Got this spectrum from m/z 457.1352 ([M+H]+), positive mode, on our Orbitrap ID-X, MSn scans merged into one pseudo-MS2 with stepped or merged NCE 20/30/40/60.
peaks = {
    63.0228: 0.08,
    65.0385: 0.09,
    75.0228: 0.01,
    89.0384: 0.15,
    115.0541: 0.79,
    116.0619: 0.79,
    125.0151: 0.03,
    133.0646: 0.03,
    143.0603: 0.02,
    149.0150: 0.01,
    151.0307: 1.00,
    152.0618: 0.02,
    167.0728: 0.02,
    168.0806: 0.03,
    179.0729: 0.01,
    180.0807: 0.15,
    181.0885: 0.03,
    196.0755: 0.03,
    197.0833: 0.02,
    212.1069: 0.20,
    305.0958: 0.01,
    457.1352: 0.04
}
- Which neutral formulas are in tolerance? C14H30Cl2N2O10 (+0.4 ppm), C24H25ClN2O3S (+1.1 ppm), C27H21ClF4 (+2.5 ppm), C16H29ClN4O5S2 (+2.5 ppm); 167 CHNOPSFCl formulas within 5 ppm
- what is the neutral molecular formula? C24H25ClN2O3S
- Any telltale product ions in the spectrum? 125.0151 = chlorobenzyl
- Which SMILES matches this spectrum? COc1ccc(S(=O)(=O)Nc2ccccc2CN(C)CC=Cc2ccc(Cl)cc2)cc1
- Give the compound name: kn-92
